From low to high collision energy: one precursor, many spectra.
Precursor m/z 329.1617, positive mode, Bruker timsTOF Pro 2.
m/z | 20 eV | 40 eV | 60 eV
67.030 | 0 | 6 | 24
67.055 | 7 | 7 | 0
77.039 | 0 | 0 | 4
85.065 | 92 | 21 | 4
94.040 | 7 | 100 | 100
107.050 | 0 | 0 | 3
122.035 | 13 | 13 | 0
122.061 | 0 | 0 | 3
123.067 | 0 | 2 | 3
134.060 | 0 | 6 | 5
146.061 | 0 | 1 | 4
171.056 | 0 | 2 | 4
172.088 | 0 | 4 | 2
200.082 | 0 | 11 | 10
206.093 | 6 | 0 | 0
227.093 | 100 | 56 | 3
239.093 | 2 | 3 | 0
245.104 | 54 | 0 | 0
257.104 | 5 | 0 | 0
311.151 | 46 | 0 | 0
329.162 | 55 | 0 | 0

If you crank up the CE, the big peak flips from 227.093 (C12H11N4O+) to 94.040 (C4H4N3+).
ADDUCT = [M+H]+
FRAGMENTS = 311.151 C17H19N4O2+, 245.104 C12H13N4O2+, 227.093 C12H11N4O+, 200.082 C11H10N3O+, 122.035 C5H4N3O+, 94.040 C4H4N3+, 85.065 C5H9O+
FORMULA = C17H20N4O3
SMILES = O=C(Nc1ccc(C)cc1OCC1CCCO1)c1nccnc1N
NAME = 3-amino-N-{4-methyl-2-[(oxolan-2-yl)methoxy]phenyl}pyrazine-2-carboxamide
